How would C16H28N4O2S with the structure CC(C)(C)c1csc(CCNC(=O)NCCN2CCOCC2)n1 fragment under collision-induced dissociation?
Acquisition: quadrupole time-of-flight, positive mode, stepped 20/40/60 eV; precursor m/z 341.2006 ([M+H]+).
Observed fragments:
113.0717  3 "C5H9N2O+", 114.0924  25 "C6H12NO+", 131.1188  5 "C6H15N2O+", 152.0536  9 "C8H10NS+", 153.0615  16 "C8H11NS+", 155.0775  5 "C8H13NS+", 156.0850  11 "C8H14NS+", 157.0981  100 "C7H13N2O2+", 168.0850  56 "C9H14NS+", 185.1117  44 "C9H17N2S+", 211.0910  43 "C10H15N2OS+", 341.2014  57 "C16H29N4O2S+"
